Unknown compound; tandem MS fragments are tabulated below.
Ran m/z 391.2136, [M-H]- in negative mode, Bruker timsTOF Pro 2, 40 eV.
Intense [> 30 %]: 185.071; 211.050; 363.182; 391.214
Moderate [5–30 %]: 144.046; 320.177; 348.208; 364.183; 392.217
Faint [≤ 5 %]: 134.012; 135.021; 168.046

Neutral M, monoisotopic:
392.2212
Which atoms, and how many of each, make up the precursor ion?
C23H27N4O2-
Assigned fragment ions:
363.182 C21H23N4O2-; 320.177 C20H22N3O-; 211.050 C12H7N2O2-; 185.071 C11H9N2O-; 168.046 C11H6NO-; 135.021 C6H3N2O2-; 134.012 C6H2N2O2-
Give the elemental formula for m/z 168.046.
C11H6NO-
Losses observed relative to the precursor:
C2H4 (ethylene) to 363.182
Which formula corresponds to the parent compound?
C23H28N4O2
Unsaturation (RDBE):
12
Moieties:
tertiary amine; urea; benzene ring; pyridine; piperidine
SMILES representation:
O=C(Nc1ccnc(Oc2ccccc2)c1)N1CCC2C(CCCN2C2CC2)C1
